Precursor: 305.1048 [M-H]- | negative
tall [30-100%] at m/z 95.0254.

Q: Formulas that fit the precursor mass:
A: C17H14N4O2 (+1.3 ppm), C12H20FN2O4P (-7.8 ppm), C10H19N4O5P (+9.0 ppm); 46 CHNOPSFCl formulas within 10 ppm
Q: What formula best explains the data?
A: C17H14N4O2
Q: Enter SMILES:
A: O=C(NC(c1ccccc1)c1ccccn1)c1ccc(=O)[nH]n1
Q: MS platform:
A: Bruker timsTOF Pro 2
Q: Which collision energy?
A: 40 eV
Q: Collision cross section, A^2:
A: 182.4
